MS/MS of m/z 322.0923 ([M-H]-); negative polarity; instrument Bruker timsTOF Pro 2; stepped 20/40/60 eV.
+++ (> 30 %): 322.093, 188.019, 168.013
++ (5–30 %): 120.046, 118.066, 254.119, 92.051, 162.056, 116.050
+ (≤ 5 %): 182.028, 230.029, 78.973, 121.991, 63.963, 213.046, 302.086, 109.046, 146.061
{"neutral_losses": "C7H8 (toluene) to 230.029", "formula": "C16H18FNO3S", "rdbe": "8", "name": "1-(2-fluorophenyl)-N-[(2R)-1-hydroxy-3-phenylpropan-2-yl]methanesulfonamide", "smiles": "O=S(=O)(Cc1ccccc1F)NC(CO)Cc1ccccc1"}
